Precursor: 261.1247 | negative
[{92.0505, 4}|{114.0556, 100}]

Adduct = [M-H]-
Formula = C14H18N2O3
Precursor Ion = C14H17N2O3-
Fragments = 114.0556 C5H8NO2-; 92.0505 C6H6N-
Rdbe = 7
Smiles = O=C(O)C1CCCN1C(=O)CCCc1ccccn1
Instrument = Bruker timsTOF Pro 2
Collision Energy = 40 eV
Ccs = 161.2
